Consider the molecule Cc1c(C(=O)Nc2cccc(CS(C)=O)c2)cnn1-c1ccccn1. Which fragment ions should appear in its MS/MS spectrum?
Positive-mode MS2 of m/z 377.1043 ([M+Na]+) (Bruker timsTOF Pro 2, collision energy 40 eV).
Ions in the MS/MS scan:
246.069 374 C12H12N3OS+
286.126 73
314.115 999 C17H15N4NaO+
Collision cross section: 265.3
